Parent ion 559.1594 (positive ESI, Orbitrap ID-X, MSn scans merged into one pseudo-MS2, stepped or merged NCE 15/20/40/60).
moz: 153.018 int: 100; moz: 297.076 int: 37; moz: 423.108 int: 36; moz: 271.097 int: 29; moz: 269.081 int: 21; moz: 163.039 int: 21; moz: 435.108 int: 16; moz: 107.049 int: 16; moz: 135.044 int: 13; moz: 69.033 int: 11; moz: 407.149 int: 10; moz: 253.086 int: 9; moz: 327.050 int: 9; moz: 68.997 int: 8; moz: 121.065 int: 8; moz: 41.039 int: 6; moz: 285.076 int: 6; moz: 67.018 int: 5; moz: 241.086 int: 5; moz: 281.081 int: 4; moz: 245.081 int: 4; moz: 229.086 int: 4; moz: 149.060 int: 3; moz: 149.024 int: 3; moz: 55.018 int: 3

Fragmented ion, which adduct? [M+H]+
Monoisotopic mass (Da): 558.1526
Which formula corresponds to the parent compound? C31H26O10
What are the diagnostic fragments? 107.049 = hydroxybenzyl
What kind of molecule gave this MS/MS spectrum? Isoflavonoids / Pyranoisoflavonoids
Output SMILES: C1(c2c(O)cc3c(c2O)CC(O)C(c2ccc(O)cc2)O3)C(=O)c2c(O)cc(O)cc2OC1c1ccc(OC)cc1
